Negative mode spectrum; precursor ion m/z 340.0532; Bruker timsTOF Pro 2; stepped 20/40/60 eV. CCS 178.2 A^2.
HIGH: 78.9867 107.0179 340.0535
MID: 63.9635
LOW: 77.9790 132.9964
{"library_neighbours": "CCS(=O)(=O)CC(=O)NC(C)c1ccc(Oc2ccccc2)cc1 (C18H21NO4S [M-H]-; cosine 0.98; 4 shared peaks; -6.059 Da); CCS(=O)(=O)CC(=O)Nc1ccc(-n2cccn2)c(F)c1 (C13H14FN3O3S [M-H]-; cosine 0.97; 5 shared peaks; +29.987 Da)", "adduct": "[M-H]-", "neutral_mass": "341.0601", "formula": "C14H16ClN3O3S", "smiles": "CCS(=O)(=O)CC(=O)Nc1cc(C)nn1-c1cccc(Cl)c1"}
